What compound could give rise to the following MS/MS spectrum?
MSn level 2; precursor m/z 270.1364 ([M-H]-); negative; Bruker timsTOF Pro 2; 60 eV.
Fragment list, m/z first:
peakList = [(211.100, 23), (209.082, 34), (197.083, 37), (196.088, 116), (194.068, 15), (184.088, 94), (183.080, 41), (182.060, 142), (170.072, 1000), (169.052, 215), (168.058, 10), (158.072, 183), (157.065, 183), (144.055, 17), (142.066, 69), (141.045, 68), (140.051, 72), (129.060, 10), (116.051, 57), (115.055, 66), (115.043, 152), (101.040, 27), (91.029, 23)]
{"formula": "C14H17N5O", "groups": "amide, tertiary amine, benzene ring, pyrrolidine", "smiles": "NC(=O)CN1CCCC1c1nc(-c2ccccc2)n[nH]1"}
